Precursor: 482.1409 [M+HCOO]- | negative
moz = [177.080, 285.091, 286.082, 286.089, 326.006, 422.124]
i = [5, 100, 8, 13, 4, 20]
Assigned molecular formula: C20H27N3O4S2
Assigned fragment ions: 422.124 C19H24N3O4S2-; 285.091 C12H17N2O4S-
Functional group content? amide; methoxy; sulfonamide; benzene ring; thiazole
In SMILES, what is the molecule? CCC(=O)NCc1cc(S(=O)(=O)N(C)C2CCCc3nc(C)sc32)ccc1OC
Identify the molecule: N-({2-methoxy-5-[methyl(2-methyl-4,5,6,7-tetrahydro-1,3-benzothiazol-7-yl)sulfamoyl]phenyl}methyl)propanamide
Instrument: Bruker timsTOF Pro 2
Energy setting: stepped 20/40/60 eV
CCS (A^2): 204.3
